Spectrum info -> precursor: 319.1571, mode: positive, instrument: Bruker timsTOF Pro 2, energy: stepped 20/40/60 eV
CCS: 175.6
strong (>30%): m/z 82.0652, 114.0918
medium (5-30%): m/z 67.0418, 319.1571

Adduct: [M+H]+
Neutral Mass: 318.1492
Formula: C16H19FN4O2
Fragments: 114.0918 C6H12NO+, 82.0652 C5H8N+, 67.0418 C4H5N+
Rdbe: 9
Smiles: COC1CC(C(=O)Nc2cnn(-c3ccccc3F)c2)N(C)C1
